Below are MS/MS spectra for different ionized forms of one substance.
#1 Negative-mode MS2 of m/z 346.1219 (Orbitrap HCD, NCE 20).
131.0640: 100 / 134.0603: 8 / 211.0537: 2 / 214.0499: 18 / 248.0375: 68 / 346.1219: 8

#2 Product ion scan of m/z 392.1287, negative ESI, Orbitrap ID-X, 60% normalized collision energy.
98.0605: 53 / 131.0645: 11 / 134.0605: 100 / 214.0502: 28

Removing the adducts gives 347.1292 from 346.1219 as [M-H]-, 347.1305 from 392.1287 as [M+HCOO]-.
Q: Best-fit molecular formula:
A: C17H21N3O3S
Q: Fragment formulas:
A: from the [M-H]- precursor, 248.0375 C12H10NO3S-; 214.0499 C12H8NO3-; 134.0603 C8H8NO-; 131.0640 C5H11N2S-
Q: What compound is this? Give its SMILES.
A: c1cc(C(C)=O)ccc1NC(=O)CC1SC(=NCC)N(CC)C1=O
